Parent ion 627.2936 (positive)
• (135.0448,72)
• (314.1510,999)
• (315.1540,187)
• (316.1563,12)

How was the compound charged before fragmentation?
[2M+H]+
Chemical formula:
C17H19N3O3
Assigned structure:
CN(Cc1ccc2c(c1)OCO2)C(=O)C1CCc2cncn2C1
Known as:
N-[(1,3-dioxaindan-5-yl)methyl]-N-methyl-5H,6H,7H,8H-imidazo[1,5-a]pyridine-6-carboxamide
Instrument:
Bruker timsTOF Pro 2
Which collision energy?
stepped 20/40/60 eV
CCS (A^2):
253.0
